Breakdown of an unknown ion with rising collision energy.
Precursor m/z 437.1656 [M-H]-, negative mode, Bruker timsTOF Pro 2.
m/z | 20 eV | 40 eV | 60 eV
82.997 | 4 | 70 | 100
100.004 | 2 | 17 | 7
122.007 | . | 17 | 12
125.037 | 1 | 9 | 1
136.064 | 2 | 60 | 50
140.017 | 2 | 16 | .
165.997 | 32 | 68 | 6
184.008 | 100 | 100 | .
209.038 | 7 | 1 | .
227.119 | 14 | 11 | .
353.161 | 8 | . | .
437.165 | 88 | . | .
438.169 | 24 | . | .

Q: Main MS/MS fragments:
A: 227.119 C14H15N2O-; 165.997 C7H4NO2S-; 140.017 C6H6NOS-; 136.064 C7H8N2O-; 122.007 C6H4NS-; 82.997 C4H3S-
Q: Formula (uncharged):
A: C23H26N4O3S
Q: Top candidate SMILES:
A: O=C(CNC(=O)c1cccs1)N1CCOCC1c1c(C)nn(Cc2ccccc2)c1C
